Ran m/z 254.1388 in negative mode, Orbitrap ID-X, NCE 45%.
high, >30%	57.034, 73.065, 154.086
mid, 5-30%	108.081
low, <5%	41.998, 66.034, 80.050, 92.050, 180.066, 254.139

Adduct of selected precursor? [M-H]-. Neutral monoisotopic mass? 255.1471. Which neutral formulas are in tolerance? C7H22N5O3P (+0.2 ppm), C8H22ClN5O2 (-0.5 ppm), C13H21NO4 (-3.8 ppm); 5 CHNOPSFCl formulas within 5 ppm. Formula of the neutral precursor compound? C13H21NO4. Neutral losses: C5H8O2 (a Boc group, as isobutene + CO2) to 154.086. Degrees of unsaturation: 4. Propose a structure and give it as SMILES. CC(C)(C)OC(=O)N1CC2C(C1C(=O)O)C2(C)C.
